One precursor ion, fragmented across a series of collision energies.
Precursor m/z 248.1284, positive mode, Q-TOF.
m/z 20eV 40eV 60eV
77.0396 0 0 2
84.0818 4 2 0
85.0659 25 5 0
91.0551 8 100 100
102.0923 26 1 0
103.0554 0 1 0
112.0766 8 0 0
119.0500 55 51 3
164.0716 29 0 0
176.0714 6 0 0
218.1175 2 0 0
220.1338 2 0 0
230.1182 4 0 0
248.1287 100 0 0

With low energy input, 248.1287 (C14H18NO3+) is the prominent product ion; with high energy input, 91.0551 (C7H7+) is.
{"adduct": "[M+H]+", "fragments": "164.0716 C9H10NO2+, 119.0500 C8H7O+, 102.0923 C5H12NO+, 91.0551 C7H7+, 85.0659 C5H9O+", "formula": "C14H17NO3", "name": "N-[(oxolan-2-yl)methyl]-2,3-dihydro-1-benzofuran-2-carboxamide", "smiles": "O=C(NCC1CCCO1)C1Cc2ccccc2O1"}
